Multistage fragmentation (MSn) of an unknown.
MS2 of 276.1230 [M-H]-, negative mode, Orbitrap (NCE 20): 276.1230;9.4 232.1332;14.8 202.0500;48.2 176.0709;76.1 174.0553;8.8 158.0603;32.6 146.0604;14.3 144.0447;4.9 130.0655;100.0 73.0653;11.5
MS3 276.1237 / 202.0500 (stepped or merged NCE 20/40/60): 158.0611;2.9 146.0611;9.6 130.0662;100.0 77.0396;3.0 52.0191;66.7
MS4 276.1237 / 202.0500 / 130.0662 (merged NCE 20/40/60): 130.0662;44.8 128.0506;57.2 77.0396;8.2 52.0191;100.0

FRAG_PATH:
C15H18NO4-, minus C4H10O gives C11H8NO3-, minus C2O3 gives C9H8N-
Q: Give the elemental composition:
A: C15H19NO4
Q: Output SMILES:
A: C1Cc2ccccc2N(C(=O)OC(C)(C)C)C1C(=O)O
